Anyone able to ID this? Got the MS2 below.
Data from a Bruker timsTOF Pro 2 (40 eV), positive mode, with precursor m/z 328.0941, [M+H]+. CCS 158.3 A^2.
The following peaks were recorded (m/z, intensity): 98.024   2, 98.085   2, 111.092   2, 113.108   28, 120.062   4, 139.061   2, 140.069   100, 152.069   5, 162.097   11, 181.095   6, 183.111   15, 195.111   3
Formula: C11H16F3N3O3S
Smiles: CC(N1CCN(S(=O)(=O)Cc2ccon2)CC1)C(F)(F)F
Name: 1-[(1,2-oxazol-3-yl)methanesulfonyl]-4-(1,1,1-trifluoropropan-2-yl)piperazine
